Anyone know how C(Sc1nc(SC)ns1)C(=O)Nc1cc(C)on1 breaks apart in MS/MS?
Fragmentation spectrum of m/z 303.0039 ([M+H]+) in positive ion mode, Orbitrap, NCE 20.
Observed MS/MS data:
strong (>30%): 204.9558 [C5H5N2OS3+]
medium (5-30%): 99.0552 [C4H7N2O+] 139.0501 [C6H7N2O2+] 176.9609 [C4H5N2S3+] 194.9715 303.0040 [C9H11N4O2S3+]
weak (<5%): 103.9622 131.9571
